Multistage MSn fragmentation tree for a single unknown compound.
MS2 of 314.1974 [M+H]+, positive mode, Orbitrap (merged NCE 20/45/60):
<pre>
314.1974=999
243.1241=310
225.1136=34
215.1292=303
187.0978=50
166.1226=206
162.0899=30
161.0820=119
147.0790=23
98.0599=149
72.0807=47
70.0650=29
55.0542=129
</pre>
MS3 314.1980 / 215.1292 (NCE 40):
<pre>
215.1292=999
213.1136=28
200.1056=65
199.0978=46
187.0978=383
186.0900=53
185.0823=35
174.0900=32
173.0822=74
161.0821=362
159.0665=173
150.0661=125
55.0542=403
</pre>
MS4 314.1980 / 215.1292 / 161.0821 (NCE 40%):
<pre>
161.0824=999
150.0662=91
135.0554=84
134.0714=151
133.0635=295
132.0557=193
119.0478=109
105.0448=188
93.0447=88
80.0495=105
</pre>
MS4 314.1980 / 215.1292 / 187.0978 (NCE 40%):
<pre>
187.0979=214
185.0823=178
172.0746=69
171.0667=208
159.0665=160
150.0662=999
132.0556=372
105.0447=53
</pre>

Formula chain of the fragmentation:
C17H24N5O+, minus C5H9NO gives C12H15N4+, minus C4H6 gives C8H9N4+
C17H24N5O+, minus C5H9NO gives C12H15N4+, minus C2H4 gives C10H11N4+
Provide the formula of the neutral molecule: C17H23N5O
Report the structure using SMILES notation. Cn1ncc2c(N3CCC(C(=O)N4CCCC4)CC3)ccnc21
